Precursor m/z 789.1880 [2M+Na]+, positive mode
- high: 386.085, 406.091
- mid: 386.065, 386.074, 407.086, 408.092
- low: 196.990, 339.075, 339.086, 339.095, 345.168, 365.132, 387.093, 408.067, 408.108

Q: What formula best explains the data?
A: C18H19F2NO4S
Q: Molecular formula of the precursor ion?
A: C36H38F4N2NaO8S2+
Q: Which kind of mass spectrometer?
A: Bruker timsTOF Pro 2
Q: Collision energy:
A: 60 eV
Q: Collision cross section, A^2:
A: 262.4
